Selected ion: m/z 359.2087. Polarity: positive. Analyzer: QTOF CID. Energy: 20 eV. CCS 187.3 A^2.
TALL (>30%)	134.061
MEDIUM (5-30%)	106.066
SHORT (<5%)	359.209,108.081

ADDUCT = [M+H]+
NEUTRAL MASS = 358.2005
FORMULA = C19H26N4O3
FRAGMENTS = 134.061 C8H8NO+, 106.066 C7H8N+
SMILES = CC(C)c1noc(C(NC(=O)c2cccn2C2CC2)C2CCOCC2)n1
